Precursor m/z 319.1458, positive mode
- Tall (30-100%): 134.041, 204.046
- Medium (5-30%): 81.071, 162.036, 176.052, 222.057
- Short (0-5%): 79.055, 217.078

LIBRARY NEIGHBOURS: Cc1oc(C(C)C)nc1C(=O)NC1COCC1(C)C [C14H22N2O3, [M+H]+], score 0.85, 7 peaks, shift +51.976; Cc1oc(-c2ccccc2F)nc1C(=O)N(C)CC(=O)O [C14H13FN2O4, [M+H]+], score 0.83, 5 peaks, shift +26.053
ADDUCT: [M+H]+
FORMULA: C17H19FN2O3
FRAGMENTS: 204.046 C11H7FNO2+, 176.052 C10H7FNO+, 134.041 C8H5FN+
SMILES: o1c(-c2ccccc2F)nc(C(=O)NC2COC(C)(C)C2)c1C
INSTRUMENT: Bruker timsTOF Pro 2
COLLISION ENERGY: 40 eV
CCS: 176.4
